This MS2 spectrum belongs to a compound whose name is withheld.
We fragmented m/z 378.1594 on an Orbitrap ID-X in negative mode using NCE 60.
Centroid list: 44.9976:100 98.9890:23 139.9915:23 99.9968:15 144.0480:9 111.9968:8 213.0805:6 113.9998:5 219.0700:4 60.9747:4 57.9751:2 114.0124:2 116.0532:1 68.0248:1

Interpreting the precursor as [M+HCOO]- gives M = 378.1594 - 44.9982, i.e. 333.1612 Da.
Filtering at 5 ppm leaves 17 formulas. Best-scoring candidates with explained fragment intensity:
C13H21F2N5O3 -0.1 ppm, 92%
C14H25FN3O3P -1.7 ppm, 92%
C16H23N5OS -3.4 ppm, 100%
C10H22F3N5O4 -3.6 ppm, 92%
Unlike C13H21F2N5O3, C16H23N5OS can explain m/z 57.9751, namely as CNS-.
Looks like C16H23N5OS is the answer: fragments fit, -3.4 ppm, RDBE 8.
Explaining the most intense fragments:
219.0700 C10H11N4S-, loss of C7H13NO3
213.0805 C8H13N4OS-, loss of C9H11NO2
144.0480 C6H10NOS-, loss of C11H14N4O2
139.9915 C4H2N3OS-, loss of C13H22N2O2
113.9998 C2H2N4S-, loss of C15H22NO3
111.9968 C3H2N3S-, loss of C14H22N2O3
99.9968 C2H2N3S-, loss of C15H22N2O3
98.9890 C2HN3S-, loss of C15H23N2O3
Fragment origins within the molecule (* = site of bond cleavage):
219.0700 *Sc1nncn1NCc1ccc(C)cc1
213.0805 *n1cnnc1SCC(=O)NC(C)(C)C
144.0480 *SCC(=O)NC(C)(C)C
139.9915 *C(=O)CSc1nncn1*
So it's C(C)(C)(C)NC(=O)CSc1nncn1NCc1ccc(C)cc1, which fits C16H23N5OS.
